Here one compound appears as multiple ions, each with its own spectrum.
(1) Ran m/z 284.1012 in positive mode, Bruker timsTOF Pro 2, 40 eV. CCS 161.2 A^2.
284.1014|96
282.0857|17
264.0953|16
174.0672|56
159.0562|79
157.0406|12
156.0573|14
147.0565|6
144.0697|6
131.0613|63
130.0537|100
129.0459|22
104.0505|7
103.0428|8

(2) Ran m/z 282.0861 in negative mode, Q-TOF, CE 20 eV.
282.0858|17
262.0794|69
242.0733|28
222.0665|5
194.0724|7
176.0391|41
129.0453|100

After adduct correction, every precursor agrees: 283.0939 from 284.1012 as [M+H]+, 283.0934 from 282.0861 as [M-H]-.
Formula: C13H12F3N3O
Fragments: from the [M-H]- precursor, 262.0794 C13H10F2N3O-; 242.0733 C13H9FN3O-; 222.0665 C13H8N3O-; 194.0724 C12H8N3-; 129.0453 C8H5N2-
Smiles: O=C(NCCCC(F)(F)F)c1ccnc2ccncc12
Name: N-(4,4,4-trifluorobutyl)-1,6-naphthyridine-4-carboxamide
